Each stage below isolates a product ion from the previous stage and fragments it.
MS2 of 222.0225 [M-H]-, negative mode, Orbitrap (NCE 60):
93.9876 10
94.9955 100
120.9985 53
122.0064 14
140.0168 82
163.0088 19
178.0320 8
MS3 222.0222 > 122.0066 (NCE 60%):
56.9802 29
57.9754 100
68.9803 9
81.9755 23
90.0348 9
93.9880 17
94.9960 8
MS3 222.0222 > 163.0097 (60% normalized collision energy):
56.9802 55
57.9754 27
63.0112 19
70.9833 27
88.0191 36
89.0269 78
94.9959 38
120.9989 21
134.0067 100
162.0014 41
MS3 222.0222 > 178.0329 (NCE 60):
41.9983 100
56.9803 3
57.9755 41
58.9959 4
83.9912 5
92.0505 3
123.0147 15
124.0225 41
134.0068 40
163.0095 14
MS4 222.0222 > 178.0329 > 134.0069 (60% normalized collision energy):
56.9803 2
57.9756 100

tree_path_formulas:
C10H8NO3S- -(C4H4O3)-> C6H4NS-
C10H8NO3S- -(C2H3O2)-> C8H5NOS-
C10H8NO3S- -(CO2)-> C9H8NOS- -(C2H4O)-> C7H4NS-
Formula: C10H9NO3S
Name: 2-methyl-3-oxo-3,4-dihydro-2H-1,4-benzothiazine-6-carboxylic acid
Smiles: CC1Sc2ccc(C(=O)O)cc2NC1=O
